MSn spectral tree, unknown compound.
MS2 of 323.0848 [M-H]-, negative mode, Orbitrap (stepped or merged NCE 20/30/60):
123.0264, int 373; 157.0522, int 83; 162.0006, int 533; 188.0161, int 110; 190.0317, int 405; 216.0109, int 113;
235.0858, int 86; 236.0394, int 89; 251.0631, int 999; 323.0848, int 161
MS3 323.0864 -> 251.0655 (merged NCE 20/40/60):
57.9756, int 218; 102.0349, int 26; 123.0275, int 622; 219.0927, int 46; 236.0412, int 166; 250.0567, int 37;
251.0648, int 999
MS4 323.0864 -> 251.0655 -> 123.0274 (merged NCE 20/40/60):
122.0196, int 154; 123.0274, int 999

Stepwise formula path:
C18H15N2O2S- -(C3H4O2)-> C15H11N2S- -(C8H4N2)-> C7H7S-
Formula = C18H16N2O2S
Smiles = Cc1ccc(N2C(=O)CCSC23C(=O)Nc2ccccc23)cc1
